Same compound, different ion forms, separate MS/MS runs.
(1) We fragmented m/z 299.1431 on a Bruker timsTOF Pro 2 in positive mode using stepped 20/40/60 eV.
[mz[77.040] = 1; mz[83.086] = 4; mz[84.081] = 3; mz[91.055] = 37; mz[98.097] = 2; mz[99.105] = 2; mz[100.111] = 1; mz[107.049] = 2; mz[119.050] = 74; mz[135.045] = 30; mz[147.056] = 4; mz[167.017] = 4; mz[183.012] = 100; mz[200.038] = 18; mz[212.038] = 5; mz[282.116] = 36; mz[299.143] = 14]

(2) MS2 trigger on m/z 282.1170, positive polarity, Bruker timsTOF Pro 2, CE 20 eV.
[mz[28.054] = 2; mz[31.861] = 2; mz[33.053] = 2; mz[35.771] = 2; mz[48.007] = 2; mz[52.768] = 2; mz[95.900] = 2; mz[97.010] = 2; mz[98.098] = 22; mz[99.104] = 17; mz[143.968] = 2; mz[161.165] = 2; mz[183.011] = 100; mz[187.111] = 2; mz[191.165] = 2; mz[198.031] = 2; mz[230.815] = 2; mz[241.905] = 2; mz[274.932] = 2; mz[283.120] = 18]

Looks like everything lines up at 298.1358 from 299.1431 as [M+H]+; 298.1363 from 282.1170 as [M+H-NH3]+ neutral.
formula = C14H22N2O3S
fragments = from the [M+H-NH3]+ precursor, 183.011 C8H7O3S+, 99.104 C6H13N+, 98.098 C6H12N+
smiles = CCC(N)(CC)CNS(=O)(=O)c1ccc2c(c1)CCO2
name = N-(2-amino-2-ethylbutyl)-2,3-dihydro-1-benzofuran-5-sulfonamide
